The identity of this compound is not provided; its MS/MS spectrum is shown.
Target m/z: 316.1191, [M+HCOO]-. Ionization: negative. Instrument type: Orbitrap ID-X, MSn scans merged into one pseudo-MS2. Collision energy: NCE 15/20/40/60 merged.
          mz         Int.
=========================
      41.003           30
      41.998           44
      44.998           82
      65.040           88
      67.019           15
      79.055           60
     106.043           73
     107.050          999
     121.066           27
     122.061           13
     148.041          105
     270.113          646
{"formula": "C16H17NO3", "smiles": "COc1cccc(CNC(=O)Cc2cccc(O)c2)c1"}
